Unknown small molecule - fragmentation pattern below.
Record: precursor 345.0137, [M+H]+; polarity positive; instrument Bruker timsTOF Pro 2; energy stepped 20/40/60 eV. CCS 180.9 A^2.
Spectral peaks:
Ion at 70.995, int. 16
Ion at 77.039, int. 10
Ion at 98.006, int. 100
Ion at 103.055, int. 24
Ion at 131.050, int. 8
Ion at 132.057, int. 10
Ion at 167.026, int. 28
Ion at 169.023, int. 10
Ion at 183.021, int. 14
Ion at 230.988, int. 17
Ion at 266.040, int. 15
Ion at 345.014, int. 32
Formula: C13H13ClN2O3S2
Smiles: CC1Cc2cc(S(=O)(=O)NCc3cscn3)cc(Cl)c2O1
